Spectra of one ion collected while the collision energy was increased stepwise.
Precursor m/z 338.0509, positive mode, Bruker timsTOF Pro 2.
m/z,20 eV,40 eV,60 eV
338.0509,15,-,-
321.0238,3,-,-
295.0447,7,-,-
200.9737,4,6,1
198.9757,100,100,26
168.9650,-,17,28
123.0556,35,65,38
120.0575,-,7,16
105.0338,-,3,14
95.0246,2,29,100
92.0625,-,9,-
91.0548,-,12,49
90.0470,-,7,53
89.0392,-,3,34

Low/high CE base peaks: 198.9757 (C8H8BrO+) / 95.0246 (C4H3N2O+).
{"adduct": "[M+H]+", "fragments": "198.9757 C8H8BrO+, 168.9650 C7H6Br+, 123.0556 C6H7N2O+, 120.0575 C6H6N3+, 105.0338 C7H5O+, 95.0246 C4H3N2O+, 91.0548 C7H7+, 90.0470 C7H6+", "formula": "C14H16BrN3O2", "smiles": "CCn1ccc(C(=O)NCc2cc(Br)cc(OC)c2)n1", "name": "N-[(3-bromo-5-methoxyphenyl)methyl]-1-ethyl-1H-pyrazole-3-carboxamide"}
